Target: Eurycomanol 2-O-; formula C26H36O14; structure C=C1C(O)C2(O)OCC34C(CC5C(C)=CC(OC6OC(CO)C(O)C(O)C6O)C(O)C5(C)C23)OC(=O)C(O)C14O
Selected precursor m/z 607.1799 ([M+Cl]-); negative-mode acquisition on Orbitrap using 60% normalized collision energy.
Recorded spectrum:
59.0132:1.00 "C2H3O2-"
283.1328:0.59
71.0132:0.50 "C3H3O2-"
101.0238:0.33 "C4H5O3-"
89.0237:0.30 "C3H5O3-"
99.0443:0.17 "C5H7O2-"
125.0236:0.17 "C6H5O3-"
301.1431:0.16
